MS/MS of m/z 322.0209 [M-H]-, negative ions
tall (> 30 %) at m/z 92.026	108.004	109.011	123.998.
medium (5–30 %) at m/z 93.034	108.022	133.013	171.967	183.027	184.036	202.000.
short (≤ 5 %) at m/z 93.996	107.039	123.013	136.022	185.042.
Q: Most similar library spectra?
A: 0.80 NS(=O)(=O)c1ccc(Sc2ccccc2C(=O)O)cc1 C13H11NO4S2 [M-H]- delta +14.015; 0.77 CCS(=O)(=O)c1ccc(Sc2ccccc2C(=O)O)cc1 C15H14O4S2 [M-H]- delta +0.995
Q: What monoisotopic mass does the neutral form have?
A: 323.0286
Q: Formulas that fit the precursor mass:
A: C14H13NO4S2 (-1.3 ppm), C9H14ClN5O2S2 (+1.3 ppm), C7H10F4N3O5P (-3.8 ppm); 84 CHNOPSFCl formulas within 10 ppm
Q: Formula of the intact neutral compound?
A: C14H13NO4S2
Q: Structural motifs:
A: carboxylic acid; sulfonamide; benzene ring
Q: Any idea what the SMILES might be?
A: CNS(=O)(=O)c1ccc(Sc2ccccc2C(=O)O)cc1
Q: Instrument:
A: Bruker timsTOF Pro 2
Q: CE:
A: 60 eV
Q: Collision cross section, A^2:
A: 172.7
